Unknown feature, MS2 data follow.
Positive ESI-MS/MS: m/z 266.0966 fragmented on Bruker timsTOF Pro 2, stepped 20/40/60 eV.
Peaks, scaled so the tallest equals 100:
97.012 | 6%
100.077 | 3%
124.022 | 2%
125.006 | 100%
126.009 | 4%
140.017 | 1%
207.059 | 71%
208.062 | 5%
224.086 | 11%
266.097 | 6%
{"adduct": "[M+H]+", "neutral_mass": "265.0885", "precursor_ion": "C12H16N3O2S+", "fragments": "224.086 C10H14N3OS+, 207.059 C10H11N2OS+, 97.012 C5H5S+", "neutral_losses": "C2H2O (ketene) to 224.086", "formula": "C12H15N3O2S", "rdbe": "7", "groups": "amide; thiophene", "smiles": "CC(=O)NC(C)(C)c1noc(-c2ccc(C)s2)n1"}
